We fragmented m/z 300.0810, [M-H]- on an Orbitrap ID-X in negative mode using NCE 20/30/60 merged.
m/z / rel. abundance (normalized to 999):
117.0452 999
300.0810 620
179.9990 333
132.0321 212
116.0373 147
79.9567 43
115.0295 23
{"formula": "C15H15N3O2S", "smiles": "Cc1ccc(C)c(NS(=O)(=O)c2c[nH]c3ncccc23)c1"}
